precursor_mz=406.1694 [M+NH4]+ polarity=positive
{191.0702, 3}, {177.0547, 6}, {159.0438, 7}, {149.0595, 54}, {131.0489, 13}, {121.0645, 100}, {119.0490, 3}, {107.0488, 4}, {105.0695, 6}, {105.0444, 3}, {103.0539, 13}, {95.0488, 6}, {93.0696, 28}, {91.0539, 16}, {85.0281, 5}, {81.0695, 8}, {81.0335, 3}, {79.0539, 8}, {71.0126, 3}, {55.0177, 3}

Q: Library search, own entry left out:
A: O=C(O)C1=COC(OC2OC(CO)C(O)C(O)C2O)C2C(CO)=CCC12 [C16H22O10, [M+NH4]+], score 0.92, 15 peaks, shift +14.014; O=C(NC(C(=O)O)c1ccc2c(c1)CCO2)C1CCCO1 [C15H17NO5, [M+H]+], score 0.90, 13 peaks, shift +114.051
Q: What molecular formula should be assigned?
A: C17H24O10
Q: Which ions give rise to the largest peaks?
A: 149.0595 C9H9O2+; 121.0645 C8H9O+; 93.0696 C7H9+
Q: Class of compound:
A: Terpene glycosides
Q: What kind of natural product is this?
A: Terpenoids; Monoterpenoids
Q: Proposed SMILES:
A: COC(=O)C1=COC(OC2OC(CO)C(O)C(O)C2O)C2C(CO)=CCC12
Q: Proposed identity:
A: Geniposide
Q: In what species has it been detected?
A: Gardenia jasminoides, Rehmannia glutinosa, Lippia alba, Eucommia ulmoides and others
Q: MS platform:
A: Orbitrap ID-X
Q: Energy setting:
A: NCE 60
